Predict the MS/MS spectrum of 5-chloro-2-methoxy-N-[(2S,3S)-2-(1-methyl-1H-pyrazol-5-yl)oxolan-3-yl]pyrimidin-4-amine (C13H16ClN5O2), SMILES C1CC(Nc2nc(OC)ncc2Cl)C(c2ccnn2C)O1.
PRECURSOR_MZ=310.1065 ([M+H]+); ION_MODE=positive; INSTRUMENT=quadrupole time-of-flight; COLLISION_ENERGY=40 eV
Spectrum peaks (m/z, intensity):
mz,intensity
95.061,74
121.076,37
123.056,47
123.092,33
133.076,51
143.001,42
144.008,24
151.087,66
159.032,33
160.028,100
165.103,23
224.049,18
CCS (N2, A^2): 166.4
